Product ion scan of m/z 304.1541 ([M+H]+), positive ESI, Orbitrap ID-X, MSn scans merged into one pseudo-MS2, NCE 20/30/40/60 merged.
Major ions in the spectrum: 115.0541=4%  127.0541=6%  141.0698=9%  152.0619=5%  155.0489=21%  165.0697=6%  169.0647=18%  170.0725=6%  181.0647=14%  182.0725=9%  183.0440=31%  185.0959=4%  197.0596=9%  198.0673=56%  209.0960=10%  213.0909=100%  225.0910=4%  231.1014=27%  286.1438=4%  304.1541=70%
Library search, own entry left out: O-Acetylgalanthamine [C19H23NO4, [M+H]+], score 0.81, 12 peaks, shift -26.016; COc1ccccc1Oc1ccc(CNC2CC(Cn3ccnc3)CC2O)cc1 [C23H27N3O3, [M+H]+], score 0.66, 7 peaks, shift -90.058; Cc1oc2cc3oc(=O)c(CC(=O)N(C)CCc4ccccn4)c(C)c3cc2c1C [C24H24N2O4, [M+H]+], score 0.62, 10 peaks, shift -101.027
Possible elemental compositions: C15H23F2NOS (-0.1 ppm), C17H21NO4 (-0.8 ppm), C11H22N5O3P (+2.6 ppm); 14 CHNOPSFCl formulas within 5 ppm
Formula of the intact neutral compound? C17H21NO4
Class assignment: Amaryllidaceae alkaloids
npclassifier: Alkaloids / Tyrosine alkaloids
What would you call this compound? Galanthamine N-Oxide
Inferred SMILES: COc1ccc2c3c1OC1CC(O)C=CC31CC[N+](C)([O-])C2
Genus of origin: Lycoris
